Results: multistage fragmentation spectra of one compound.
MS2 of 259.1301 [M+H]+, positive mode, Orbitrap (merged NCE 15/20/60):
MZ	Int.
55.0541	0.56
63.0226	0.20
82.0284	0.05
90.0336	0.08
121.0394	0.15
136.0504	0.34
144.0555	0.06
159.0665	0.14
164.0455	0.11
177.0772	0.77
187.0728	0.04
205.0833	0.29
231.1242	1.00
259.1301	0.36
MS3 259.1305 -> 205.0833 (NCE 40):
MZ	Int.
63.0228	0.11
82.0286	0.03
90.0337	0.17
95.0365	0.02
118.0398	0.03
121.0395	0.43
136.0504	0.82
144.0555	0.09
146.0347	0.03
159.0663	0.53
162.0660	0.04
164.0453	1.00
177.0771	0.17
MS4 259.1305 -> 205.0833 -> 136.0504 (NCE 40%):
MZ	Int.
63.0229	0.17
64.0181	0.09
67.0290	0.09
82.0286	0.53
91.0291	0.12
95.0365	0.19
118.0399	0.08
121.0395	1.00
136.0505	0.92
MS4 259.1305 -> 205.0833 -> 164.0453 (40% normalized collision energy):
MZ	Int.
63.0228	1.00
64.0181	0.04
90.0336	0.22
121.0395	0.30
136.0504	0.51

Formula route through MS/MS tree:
C12H15N6O+ -(C4H6)-> C8H9N6O+ -(C3H5)-> C5H4N6O+
FORMULA: C12H14N6O
SMILES: CN(C(=O)c1ccc(-c2nn[nH]n2)cn1)C1CCC1
